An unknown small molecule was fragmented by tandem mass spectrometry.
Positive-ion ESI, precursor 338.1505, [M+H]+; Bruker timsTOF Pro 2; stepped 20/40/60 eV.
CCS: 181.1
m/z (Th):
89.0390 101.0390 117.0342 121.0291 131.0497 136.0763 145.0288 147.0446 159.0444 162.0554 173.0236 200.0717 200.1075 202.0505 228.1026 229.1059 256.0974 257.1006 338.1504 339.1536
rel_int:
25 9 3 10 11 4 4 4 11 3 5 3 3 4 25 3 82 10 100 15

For [M+H]+ the neutral molecule weighs 338.1505 - 1.0073 = 337.1432.
10 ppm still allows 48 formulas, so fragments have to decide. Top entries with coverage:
C12H19N9OS -0.3 ppm, 82%
C19H19N3O3 +1.7 ppm, 88%
C14H20ClN7O +4.3 ppm, 88%
C13H20N7O2P +4.8 ppm, 87%
C12H16FN9O2 +6.3 ppm, 85%
Coverage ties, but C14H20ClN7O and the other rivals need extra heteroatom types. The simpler C19H19N3O3 is right (+1.7 ppm; RDBE 12).
The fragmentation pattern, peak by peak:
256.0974 C15H14NO3+, loss of C4H6N2
228.1026 C14H14NO2+, loss of C5H6N2O
202.0505 C11H8NO3+, loss of C8H12N2
173.0236 C10H5O3+, loss of C9H15N3
145.0288 C9H5O2+, loss of C10H15N3O
131.0497 C9H7O+, loss of C10H13N3O2
101.0390 C8H5+, loss of C11H15N3O3
The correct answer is 2-[3-(4-methyl-1H-pyrazol-1-yl)piperidine-1-carbonyl]-4H-chromen-4-one, C19H19N3O3, SMILES Cc1cnn(C2CCCN(C(=O)c3cc(=O)c4ccccc4o3)C2)c1.
Because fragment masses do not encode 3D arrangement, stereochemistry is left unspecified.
